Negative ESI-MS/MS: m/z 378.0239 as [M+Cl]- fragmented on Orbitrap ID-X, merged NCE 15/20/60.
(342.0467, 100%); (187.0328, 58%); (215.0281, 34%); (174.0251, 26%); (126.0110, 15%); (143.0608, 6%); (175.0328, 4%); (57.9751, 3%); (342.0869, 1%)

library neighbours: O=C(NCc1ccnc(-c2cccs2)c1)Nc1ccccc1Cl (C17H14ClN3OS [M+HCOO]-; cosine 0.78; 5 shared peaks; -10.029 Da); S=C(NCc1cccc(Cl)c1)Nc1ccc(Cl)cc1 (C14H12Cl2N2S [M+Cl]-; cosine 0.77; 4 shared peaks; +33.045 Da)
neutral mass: 343.0546
formula: C17H14ClN3OS
fragments: 342.0467 C17H13ClN3OS-; 215.0281 C11H7N2OS-; 187.0328 C10H7N2S-
groups: amide, thioether, benzene ring, imidazole, aryl chloride
smiles: O=C(CSc1ncc(-c2ccccc2)[nH]1)Nc1cccc(Cl)c1
